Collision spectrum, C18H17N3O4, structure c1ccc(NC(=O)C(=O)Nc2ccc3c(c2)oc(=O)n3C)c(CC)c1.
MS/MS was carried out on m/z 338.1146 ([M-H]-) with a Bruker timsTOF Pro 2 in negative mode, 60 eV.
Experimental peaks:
peak_mz: 119.025 120.032 135.057 148.028 163.054
rel_int: 16 10 3 100 2
